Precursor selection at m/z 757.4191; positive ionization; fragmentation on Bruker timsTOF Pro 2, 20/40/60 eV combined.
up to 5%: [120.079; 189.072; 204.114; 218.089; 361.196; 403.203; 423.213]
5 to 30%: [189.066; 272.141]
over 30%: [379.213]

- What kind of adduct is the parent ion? [2M+H]+
- Write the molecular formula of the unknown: C22H26N4O2
- Elemental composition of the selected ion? C44H53N8O4+
- Major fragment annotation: 379.213 C22H27N4O2+, 272.141 C15H18N3O2+, 189.066 C10H9N2O2+
- Annotation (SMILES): Cc1cccc(NC2CCN(C(=O)c3ccnc(NC(=O)C4CC4)c3)CC2)c1
